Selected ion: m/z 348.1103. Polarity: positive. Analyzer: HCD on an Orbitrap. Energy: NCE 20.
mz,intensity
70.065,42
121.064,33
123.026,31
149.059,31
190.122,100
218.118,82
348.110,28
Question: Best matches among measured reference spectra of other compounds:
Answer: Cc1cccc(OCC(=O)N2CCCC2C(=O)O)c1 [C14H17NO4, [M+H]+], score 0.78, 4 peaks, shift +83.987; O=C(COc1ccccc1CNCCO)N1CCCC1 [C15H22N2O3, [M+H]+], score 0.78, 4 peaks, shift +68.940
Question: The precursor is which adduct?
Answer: [M+H]+
Question: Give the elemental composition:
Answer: C17H18ClN3O3
Question: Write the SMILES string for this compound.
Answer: Cc1ccccc1OCC(=O)N1CCC(Oc2ncc(Cl)cn2)C1
